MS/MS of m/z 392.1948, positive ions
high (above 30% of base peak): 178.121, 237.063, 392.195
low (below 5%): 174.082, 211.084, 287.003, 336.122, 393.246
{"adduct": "[M+Na]+", "neutral_mass": "369.2052", "formula": "C21H27N3O3", "smiles": "Cn1c(=O)c(CNC(=O)N2CC(C)(C)C2C2CCCO2)cc2ccccc21", "name": "3,3-dimethyl-N-[(1-methyl-2-oxo-1,2-dihydroquinolin-3-yl)methyl]-2-(oxolan-2-yl)azetidine-1-carboxamide", "instrument": "Bruker timsTOF Pro 2", "collision_energy": "40 eV", "ccs": "196.6"}
